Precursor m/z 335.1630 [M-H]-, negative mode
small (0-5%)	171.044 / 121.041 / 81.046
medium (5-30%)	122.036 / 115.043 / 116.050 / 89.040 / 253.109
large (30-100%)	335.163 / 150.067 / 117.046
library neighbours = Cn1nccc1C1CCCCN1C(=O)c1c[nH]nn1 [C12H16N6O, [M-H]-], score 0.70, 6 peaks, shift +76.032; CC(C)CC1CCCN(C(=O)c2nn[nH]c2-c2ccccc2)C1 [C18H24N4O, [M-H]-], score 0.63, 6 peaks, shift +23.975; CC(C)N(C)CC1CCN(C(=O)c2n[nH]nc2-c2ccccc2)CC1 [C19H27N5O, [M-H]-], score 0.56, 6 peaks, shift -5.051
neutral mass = 336.1699
formula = C18H20N6O
rdbe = 12
smiles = Cn1nccc1C1CCCCN1C(=O)c1nn[nH]c1-c1ccccc1
instrument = Bruker timsTOF Pro 2
collision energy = 40 eV
ccs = 180.3
